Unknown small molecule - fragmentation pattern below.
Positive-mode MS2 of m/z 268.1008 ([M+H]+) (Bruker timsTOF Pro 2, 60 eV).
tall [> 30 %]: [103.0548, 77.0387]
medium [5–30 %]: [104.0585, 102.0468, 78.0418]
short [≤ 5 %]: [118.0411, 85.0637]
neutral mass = 267.0929
precursor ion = C13H18NO3S+
fragments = 103.0548 C8H7+; 102.0468 C8H6+; 77.0387 C6H5+
diagnostic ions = 77.0387 = phenyl
formula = C13H17NO3S
rdbe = 6
groups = methoxy, secondary amine, benzene ring
name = 3-[(3-methoxycyclobutyl)amino]-2,3-dihydro-1lambda6-benzothiophene-1,1-dione
smiles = COC1CC(NC2CS(=O)(=O)c3ccccc32)C1
